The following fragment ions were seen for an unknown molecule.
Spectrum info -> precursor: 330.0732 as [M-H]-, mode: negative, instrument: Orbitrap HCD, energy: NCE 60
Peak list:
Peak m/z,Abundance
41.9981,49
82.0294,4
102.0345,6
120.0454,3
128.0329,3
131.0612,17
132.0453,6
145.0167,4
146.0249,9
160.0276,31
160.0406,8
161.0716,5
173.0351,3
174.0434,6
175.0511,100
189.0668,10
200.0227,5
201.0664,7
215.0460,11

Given [M-H]-, one obtains M = 330.0732 + 1.0073 = 331.0805 Da.
Exam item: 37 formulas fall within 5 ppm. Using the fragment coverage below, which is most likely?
C15H13N3O6 +0.1 ppm, 99%
C13H15F2N3O3S +0.8 ppm, 99%
C10H14ClN7O4 +2.7 ppm, 100%
C12H14FN3O7 -3.3 ppm, 93%
Result: C15H13N3O6 (+0.1 ppm, RDBE 11). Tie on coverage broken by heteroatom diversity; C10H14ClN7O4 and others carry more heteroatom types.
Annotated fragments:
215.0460 C11H7N2O3-, loss of C4H5NO3
175.0511 C9H7N2O2-, loss of C6H5NO4
160.0276 C8H4N2O2-, loss of C7H8NO4
131.0612 C8H7N2-, loss of C7H5NO6
41.9981 CNO-, loss of C14H12N2O5; cyanate
Pretty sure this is Thalidomide-NH-CH2-COOH, C15H13N3O6, SMILES O=C(O)CNc1cccc2c1C(=O)N(C1CCC(=O)NC1=O)C2=O.
